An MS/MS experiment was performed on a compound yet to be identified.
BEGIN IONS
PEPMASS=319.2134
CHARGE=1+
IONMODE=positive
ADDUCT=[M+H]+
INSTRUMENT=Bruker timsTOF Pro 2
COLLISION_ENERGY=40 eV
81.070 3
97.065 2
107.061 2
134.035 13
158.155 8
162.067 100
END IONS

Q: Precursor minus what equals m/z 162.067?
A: C9H19NO
Q: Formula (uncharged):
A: C17H26N4O2
Q: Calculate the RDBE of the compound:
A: 7
Q: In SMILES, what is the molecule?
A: CCCN(CC1CCCCO1)C(=O)Nc1cnc(C2CC2)nc1
Q: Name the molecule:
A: 1-(2-cyclopropylpyrimidin-5-yl)-3-[(oxan-2-yl)methyl]-3-propylurea
